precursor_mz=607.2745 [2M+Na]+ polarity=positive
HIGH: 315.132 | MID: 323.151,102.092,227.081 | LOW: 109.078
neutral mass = 292.1423
formula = C15H20N2O4
fragments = 315.132 C15H20N2NaO4+, 227.081 C13H11N2O2+, 102.092 C5H12NO+
smiles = O=C(NCc1ccc2c(c1)OCCO2)NCC1CCCO1
instrument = Bruker timsTOF Pro 2
collision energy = 40 eV
ccs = 235.5
